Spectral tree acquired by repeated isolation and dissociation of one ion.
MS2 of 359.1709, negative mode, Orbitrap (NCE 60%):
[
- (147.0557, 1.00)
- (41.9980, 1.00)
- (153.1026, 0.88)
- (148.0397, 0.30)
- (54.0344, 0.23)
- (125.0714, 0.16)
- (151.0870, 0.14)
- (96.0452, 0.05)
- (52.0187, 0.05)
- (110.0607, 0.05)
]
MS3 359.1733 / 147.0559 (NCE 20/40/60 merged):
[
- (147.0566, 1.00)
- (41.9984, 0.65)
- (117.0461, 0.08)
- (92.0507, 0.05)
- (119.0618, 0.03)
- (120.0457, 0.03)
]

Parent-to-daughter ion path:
C18H23N4O4-, minus C10H16N2O3 gives C8H7N2O-
adduct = [M-H]-
formula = C18H24N4O4
smiles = NC(=O)COc1cccc(CNC(=O)N2CCCC2C(=O)NC2CC2)c1
